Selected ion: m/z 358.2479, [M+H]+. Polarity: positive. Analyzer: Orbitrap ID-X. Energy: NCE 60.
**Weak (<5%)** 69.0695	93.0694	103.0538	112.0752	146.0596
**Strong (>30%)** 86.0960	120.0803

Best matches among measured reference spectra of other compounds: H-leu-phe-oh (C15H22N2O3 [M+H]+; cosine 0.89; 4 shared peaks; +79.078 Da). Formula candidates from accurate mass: C16H31F4N3O (+0.8 ppm), C21H31N3O2 (-2.8 ppm), C13H33ClFN7O (-3.6 ppm); 11 CHNOPSFCl formulas within 5 ppm. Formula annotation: C21H31N3O2. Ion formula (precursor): C21H32N3O2+. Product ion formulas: 120.0803 C8H10N+, 103.0538 C8H7+, 86.0960 C5H12N+. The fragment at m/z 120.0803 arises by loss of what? C13H22N2O2. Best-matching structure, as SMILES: O=C(NC1CCCCC1)NC(Cc1ccccc1)C(=O)N1CCCCC1.
